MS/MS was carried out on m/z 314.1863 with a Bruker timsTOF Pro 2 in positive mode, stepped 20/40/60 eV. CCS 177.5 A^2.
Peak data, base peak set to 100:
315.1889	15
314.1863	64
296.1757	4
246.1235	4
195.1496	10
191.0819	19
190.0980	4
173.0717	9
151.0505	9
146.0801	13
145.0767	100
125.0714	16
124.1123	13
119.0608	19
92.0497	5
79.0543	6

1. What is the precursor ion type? [M+H]+
2. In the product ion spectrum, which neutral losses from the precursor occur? H2O (water) to 296.1757
3. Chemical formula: C18H23N3O2
4. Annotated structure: Cc1cccn2cc(CC(=O)N3CCC(O)CC34CCC4)nc12
